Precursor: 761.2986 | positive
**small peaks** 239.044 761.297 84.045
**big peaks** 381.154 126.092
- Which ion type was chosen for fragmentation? [2M+H]+
- Molecular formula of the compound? C18H19F3N4O2
- Interpreted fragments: 381.154 C18H20F3N4O2+, 126.092 C7H12NO+
- Inferred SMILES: CC(C)N1CC(NC(=O)c2cccc(-n3nccc3C(F)(F)F)c2)CC1=O
- What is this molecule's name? N-[5-oxo-1-(propan-2-yl)pyrrolidin-3-yl]-3-[5-(trifluoromethyl)-1H-pyrazol-1-yl]benzamide
- Instrument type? Bruker timsTOF Pro 2
- Energy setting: stepped 20/40/60 eV
- CCS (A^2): 260.6
